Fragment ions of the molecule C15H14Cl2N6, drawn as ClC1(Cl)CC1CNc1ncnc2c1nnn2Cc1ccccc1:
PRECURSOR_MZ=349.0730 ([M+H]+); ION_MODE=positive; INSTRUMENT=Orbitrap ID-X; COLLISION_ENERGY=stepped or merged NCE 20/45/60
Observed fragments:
Abundant: [91.054; 349.073]
Less abundant: [65.038; 86.999; 122.976; 227.104]
Low abundance: [51.023; 155.060]
